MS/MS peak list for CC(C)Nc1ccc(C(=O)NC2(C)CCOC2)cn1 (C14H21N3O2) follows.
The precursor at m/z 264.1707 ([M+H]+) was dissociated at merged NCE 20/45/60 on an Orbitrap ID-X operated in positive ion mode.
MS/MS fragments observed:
strong (>30%): 264.1707 138.0661 121.0395
medium (5-30%): 222.1240 139.0501 111.0551 95.0602
weak (<5%): 137.1074 96.0442 93.0445 85.0646 66.0336
